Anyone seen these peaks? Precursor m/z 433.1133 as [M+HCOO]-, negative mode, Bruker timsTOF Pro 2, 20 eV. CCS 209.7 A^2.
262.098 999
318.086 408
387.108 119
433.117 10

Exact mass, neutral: 388.1147. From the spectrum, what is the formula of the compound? C19H15F3N4O2. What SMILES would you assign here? O=C1CN(C(=O)c2ccc(-n3cnc4ccccc43)cc2)CN1CC(F)(F)F.
